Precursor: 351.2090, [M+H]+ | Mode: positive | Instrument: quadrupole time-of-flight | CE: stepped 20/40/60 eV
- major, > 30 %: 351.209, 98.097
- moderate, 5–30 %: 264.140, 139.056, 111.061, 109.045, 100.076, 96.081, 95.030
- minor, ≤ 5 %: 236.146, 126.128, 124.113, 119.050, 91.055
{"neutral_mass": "350.2006", "precursor_ion": "C19H28FN2O3+", "neutral_losses": "C4H9NO (morpholine) to 264.140", "diagnostic_ions": "109.045 = fluorobenzyl; 100.076 = methylene-morpholinium", "formula": "C19H27FN2O3", "rdbe": "7", "groups": "amide, tertiary amine, benzene ring, piperidine, morpholine, aryl fluoride", "smiles": "CC(Oc1cccc(F)c1)C(=O)N1CCC(CN2CCOCC2)CC1", "name": "2-(3-fluorophenoxy)-1-{4-[(morpholin-4-yl)methyl]piperidin-1-yl}propan-1-one"}
